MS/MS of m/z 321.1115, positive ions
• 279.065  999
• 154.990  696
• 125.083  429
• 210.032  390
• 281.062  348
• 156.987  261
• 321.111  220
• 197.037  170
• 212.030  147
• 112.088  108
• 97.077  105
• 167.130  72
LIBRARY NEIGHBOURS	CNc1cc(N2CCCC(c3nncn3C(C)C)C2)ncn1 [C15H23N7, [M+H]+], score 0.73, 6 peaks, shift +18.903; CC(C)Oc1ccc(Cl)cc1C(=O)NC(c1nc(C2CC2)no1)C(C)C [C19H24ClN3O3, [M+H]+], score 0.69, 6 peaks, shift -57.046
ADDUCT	[M+H]+
CANDIDATE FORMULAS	C15H17ClN4O2 (+0.7 ppm), C21H17FS (+2.3 ppm), C8H14ClFN10O (+5.5 ppm), C10H17FN6O3S (-7.7 ppm), C12H21ClN4O2S (-9.8 ppm); 72 CHNOPSFCl formulas within 10 ppm
FORMULA	C15H17ClN4O2
FRAGMENTS	279.065 C12H12ClN4O2+; 210.032 C10H9ClNO2+; 197.037 C10H10ClO2+; 154.990 C7H4ClO2+; 125.083 C5H9N4+; 112.088 C5H10N3+
SMILES	CC(C)Oc1ccc(Cl)cc1C(=O)N1CC(n2ccnn2)C1
INSTRUMENT	Bruker timsTOF Pro 2
COLLISION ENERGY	20 eV
CCS	172.3
